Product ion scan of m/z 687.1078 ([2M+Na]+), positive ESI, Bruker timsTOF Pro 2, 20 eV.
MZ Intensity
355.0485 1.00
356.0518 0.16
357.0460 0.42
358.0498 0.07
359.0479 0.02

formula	C13H17ClN2O4S
